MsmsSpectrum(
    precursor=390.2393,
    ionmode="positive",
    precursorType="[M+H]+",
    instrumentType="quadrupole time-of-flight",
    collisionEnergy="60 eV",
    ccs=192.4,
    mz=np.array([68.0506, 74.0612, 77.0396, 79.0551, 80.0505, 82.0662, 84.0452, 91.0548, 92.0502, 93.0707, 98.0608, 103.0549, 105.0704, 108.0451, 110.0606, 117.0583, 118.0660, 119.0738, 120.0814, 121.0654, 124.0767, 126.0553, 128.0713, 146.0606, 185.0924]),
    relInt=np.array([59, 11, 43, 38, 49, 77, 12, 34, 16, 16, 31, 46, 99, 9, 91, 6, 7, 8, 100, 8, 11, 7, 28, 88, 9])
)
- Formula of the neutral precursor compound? C21H31N3O4
- Canonical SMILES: CNC(=O)CC1CN(C(=O)NCc2cccc(COC3CCCC3)c2)CC1O
